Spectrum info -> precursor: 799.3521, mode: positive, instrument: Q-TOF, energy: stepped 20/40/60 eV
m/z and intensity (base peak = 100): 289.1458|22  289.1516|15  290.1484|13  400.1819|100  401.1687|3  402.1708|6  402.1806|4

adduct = [2M+H]+
formula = C20H25N5O2S
